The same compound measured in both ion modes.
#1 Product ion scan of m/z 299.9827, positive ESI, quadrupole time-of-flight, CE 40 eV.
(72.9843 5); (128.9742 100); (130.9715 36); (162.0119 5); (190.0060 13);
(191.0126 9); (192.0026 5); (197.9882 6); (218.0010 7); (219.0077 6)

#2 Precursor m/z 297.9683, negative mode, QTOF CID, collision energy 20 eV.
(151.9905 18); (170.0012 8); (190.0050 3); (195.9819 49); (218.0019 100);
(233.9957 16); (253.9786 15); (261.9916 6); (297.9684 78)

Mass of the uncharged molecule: 298.9754 from 299.9827 as [M+H]+; 298.9756 from 297.9683 as [M-H]-.
{"formula": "C12H7Cl2NO4", "fragments": "from the [M-H]- precursor, 253.9786 C11H6Cl2NO2-; 233.9957 C11H5ClNO3-; 218.0019 C11H5ClNO2-; 195.9819 C8H3ClNO3-; 151.9905 C7H3ClNO-", "name": "3-chloro-5-(5-chlorofuran-2-amido)benzoic acid", "smiles": "Clc1cc(NC(=O)c2ccc(Cl)o2)cc(C(=O)O)c1"}
